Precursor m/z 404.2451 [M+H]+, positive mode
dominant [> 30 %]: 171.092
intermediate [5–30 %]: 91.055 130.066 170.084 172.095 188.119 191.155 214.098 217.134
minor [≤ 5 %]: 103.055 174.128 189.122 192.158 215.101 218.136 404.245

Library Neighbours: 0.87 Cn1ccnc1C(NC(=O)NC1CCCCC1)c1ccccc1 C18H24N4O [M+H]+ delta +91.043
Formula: C24H29N5O
Smiles: c1ccccc1CN1CCC(NC(=O)NC(c2ccccc2)c2nccn2C)CC1
Instrument: Bruker timsTOF Pro 2
Collision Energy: 20/40/60 eV combined
Ccs: 198.5
